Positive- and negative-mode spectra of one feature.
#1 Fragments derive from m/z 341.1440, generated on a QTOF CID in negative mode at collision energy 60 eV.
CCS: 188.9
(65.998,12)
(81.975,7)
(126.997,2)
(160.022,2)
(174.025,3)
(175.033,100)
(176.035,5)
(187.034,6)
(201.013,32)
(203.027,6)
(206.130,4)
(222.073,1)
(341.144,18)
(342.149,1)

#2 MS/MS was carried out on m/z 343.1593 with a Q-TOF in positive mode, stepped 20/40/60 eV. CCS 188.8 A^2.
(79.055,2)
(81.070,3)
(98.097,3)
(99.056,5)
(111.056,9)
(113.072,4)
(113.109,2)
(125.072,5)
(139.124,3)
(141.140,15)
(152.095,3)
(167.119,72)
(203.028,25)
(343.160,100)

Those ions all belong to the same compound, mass 342.1513 from 341.1440 as [M-H]-; 342.1520 from 343.1593 as [M+H]+.
{"formula": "C18H22N4OS", "fragments": "from the [M+H]+ precursor, 203.028 C10H7N2OS+; 167.119 C9H15N2O+; 141.140 C8H17N2+; 99.056 C4H7N2O+; 81.070 C6H9+", "smiles": "CN1C2CCC1CN(C(=O)Nc1cc(-c3ccccc3)ns1)CC2"}
